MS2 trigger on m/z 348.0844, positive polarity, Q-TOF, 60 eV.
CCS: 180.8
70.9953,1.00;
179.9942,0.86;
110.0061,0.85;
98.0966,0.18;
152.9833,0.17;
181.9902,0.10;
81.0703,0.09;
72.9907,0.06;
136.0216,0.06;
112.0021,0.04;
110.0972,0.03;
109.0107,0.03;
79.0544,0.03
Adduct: [M+H]+
Candidate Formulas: C16H17N3O2S2 (+2.6 ppm), C14H19Cl2N3O3 (-9.3 ppm), C9H22N3O5PS2 (+9.4 ppm); 97 CHNOPSFCl formulas within 10 ppm
Formula: C16H17N3O2S2
Rdbe: 10
Smiles: O=C1NC2(CCCCC2)C(=O)N1Cc1csc(-c2ccsc2)n1
